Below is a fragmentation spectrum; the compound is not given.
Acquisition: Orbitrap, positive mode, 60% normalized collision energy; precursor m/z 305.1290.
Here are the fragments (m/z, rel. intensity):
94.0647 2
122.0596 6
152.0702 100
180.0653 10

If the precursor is [M+H]+, then M = 305.1290 - 1.0073 = 304.1217 Da.
Formula: C16H17FN2O3, -2.0 ppm, RDBE 9 (one of 22 candidates at 5 ppm).
Identify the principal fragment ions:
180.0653 C9H10NO3+, loss of C7H8FN
152.0702 C8H10NO2+, loss of C8H8FNO
122.0596 C7H8NO+, loss of C9H10FNO2
Cleaved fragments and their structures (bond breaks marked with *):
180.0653 *C(=O)COc1c(C)n(C)ccc1=O
152.0702 *COc1c(C)n(C)ccc1=O
122.0596 *c1c(C)n(C)ccc1=O
The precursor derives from 2-((1,2-dimethyl-4-oxo-1,4-dihydropyridin-3-yl)oxy)-N-(2-fluorobenzyl)acetamide (C16H17FN2O3), SMILES Cc1c(OCC(=O)NCc2ccccc2F)c(=O)ccn1C.
